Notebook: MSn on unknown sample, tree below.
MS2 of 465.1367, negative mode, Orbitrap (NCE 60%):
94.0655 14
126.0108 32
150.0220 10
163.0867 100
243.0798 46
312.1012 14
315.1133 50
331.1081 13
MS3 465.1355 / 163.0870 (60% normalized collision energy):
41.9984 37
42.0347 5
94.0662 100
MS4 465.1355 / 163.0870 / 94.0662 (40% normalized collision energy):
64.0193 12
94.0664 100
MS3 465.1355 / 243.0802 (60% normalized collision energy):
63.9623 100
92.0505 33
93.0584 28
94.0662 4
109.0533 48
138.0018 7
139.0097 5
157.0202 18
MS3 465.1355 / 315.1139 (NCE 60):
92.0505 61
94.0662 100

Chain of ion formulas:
C21H26ClN4O4S-, minus C12H15ClN2O3S gives C9H11N2O-, minus C3H3NO gives C6H8N-
C21H26ClN4O4S-, minus C11H11ClN2O gives C10H15N2O3S-
Determine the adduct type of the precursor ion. [M-H]-
What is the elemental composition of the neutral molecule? C21H27ClN4O4S
Best-matching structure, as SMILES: Cc1[nH]c(C(=O)N2CCN(c3cccc(Cl)c3)CC2)c(C)c1S(=O)(=O)N1CCOCC1
Which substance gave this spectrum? 4-({5-[4-(3-CHLOROPHENYL)PIPERAZINE-1-CARBONYL]-2,4-DIMETHYL-1H-PYRROL-3-YL}SULFONYL)MORPHOLINE
